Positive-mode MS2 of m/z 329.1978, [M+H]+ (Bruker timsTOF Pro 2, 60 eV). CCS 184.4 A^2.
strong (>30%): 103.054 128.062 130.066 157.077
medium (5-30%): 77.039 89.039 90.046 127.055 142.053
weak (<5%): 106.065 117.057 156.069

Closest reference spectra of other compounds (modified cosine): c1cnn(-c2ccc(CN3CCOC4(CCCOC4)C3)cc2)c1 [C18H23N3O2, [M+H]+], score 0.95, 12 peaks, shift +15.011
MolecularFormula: C18H24N4O2
Precursor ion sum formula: C18H25N4O2+
Annotate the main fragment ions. 157.077 C10H9N2+; 130.066 C9H8N+; 128.062 C10H8+; 127.055 C10H7+; 103.054 C8H7+; 90.046 C7H6+; 89.039 C7H5+; 77.039 C6H5+
2D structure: COCC(=O)NC1CCN(Cc2ccc(-n3cccn3)cc2)CC1
